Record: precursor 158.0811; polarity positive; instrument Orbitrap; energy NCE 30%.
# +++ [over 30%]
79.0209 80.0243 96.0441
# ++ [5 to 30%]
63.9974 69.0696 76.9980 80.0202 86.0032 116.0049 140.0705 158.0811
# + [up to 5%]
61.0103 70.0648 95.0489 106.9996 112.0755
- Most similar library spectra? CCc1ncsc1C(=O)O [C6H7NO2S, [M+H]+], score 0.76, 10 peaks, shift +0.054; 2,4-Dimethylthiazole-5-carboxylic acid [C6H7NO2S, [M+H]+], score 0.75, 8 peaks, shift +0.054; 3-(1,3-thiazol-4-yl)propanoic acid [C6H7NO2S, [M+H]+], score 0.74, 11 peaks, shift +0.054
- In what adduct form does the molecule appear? [M+H]+
- Candidate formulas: C7H11NO3 (-0.4 ppm)
- Molecular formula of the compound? C7H11NO3
- Which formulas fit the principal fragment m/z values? 140.0705 C7H10NO2+, 112.0755 C6H10NO+, 96.0441 C5H6NO+, 95.0489 C6H7O+, 70.0648 C4H8N+, 69.0696 C5H9+
- Which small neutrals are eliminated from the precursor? H2O (water) to 140.0705, CH2O2 (formic acid (or H2O + CO)) to 112.0755
- Structure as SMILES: O=C(O)CC1CCC(=O)NC1
